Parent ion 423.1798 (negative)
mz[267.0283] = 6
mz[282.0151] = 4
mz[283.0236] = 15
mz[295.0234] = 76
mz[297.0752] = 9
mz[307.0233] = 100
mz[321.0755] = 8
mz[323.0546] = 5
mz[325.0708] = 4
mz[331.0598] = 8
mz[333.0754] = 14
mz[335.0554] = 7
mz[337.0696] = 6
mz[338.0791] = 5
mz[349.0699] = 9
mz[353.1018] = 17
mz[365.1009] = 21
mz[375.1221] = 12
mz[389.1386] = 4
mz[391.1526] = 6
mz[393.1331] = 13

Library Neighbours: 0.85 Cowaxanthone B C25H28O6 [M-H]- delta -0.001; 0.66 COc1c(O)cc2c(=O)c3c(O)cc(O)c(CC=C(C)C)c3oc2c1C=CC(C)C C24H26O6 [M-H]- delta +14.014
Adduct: [M-H]-
Candidate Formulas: C18H31ClF2N4OS (-1.0 ppm), C29H28OS (+2.3 ppm), C20H32Cl2F2N2O (+2.6 ppm), C19H32ClF2N2O2P (+3.0 ppm), C25H28O6 (-3.6 ppm); 70 CHNOPSFCl formulas within 5 ppm
Formula: C25H28O6
Name: beta-Mangostin
Smiles: COc1cc2oc3cc(O)c(OC)c(CC=C(C)C)c3c(=O)c2c(O)c1CC=C(C)C
Reported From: Garcinia mangostana, Cratoxylum cochinchinense and others
Instrument: Orbitrap ID-X
Collision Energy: NCE 60
